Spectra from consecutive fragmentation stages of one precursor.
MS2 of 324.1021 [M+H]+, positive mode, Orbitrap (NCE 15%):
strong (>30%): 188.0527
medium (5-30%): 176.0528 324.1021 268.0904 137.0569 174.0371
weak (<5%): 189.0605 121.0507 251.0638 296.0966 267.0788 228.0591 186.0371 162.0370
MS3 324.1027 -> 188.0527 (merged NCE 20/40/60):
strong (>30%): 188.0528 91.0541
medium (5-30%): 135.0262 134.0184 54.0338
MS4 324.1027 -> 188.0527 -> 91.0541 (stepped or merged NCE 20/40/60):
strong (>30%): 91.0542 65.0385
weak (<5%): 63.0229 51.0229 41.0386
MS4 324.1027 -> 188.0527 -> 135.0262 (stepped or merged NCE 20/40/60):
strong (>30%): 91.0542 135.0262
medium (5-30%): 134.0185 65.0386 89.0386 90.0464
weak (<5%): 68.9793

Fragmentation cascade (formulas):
C15H14N7S+ -(C4H4N6)-> C11H10NS+ -(C3H3N)-> C8H7S+
Formula: C15H13N7S
Please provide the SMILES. c1ccc(-c2csc(CCNc3ccc4nnnn4n3)n2)cc1
